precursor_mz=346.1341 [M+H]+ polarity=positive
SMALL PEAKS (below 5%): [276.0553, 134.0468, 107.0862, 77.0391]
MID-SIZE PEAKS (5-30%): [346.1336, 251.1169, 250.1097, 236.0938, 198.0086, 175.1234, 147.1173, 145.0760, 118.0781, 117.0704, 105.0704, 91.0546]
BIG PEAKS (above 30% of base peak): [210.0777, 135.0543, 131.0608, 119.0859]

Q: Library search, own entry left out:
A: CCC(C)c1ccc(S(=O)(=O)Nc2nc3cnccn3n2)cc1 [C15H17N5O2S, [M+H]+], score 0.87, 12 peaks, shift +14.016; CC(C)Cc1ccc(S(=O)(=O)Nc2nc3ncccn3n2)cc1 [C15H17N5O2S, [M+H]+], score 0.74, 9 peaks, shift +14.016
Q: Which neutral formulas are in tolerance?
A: C16H19N5O2S (+2.5 ppm), C12H24FNO7S (+3.1 ppm), C8H24ClN9S2 (-4.7 ppm); 67 CHNOPSFCl formulas within 10 ppm
Q: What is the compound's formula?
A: C16H19N5O2S
Q: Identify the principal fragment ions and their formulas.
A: 198.0086 C5H4N5O2S+, 147.1173 C11H15+, 119.0859 C9H11+
Q: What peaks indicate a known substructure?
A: 77.0391 = phenyl
Q: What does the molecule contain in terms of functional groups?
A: sulfonamide; benzene ring
Q: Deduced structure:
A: c1cc(S(=O)(=O)Nc2nc3cnccn3n2)ccc1C(C)(C)CC
Q: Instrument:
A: Bruker timsTOF Pro 2
Q: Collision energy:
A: 40 eV
Q: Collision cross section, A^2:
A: 188.7
